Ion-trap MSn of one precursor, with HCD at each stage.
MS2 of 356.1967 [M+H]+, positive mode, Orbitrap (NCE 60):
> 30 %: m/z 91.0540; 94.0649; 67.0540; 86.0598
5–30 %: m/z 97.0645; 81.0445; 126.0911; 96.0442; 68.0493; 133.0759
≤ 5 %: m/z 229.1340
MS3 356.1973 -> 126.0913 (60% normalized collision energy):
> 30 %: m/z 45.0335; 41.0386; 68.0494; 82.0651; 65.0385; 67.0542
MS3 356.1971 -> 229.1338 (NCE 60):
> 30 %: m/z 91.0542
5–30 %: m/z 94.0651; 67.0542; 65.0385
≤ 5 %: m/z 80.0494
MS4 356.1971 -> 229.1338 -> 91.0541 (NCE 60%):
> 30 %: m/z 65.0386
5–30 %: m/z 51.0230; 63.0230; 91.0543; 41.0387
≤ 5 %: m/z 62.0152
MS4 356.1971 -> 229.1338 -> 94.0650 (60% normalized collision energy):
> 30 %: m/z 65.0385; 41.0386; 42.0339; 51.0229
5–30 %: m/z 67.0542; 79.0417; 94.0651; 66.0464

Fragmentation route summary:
C20H26N3O3+ -(C13H14N2O2)-> C7H12NO+
C20H26N3O3+ -(C6H9NO2)-> C14H17N2O+ -(C7H10N2O)-> C7H7+
C20H26N3O3+ -(C6H9NO2)-> C14H17N2O+ -(C8H9NO)-> C6H8N+
Chemical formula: C20H25N3O3
Translate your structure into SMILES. COC1CC(COc2cccnc2)N(CC(=O)NCc2ccccc2)C1
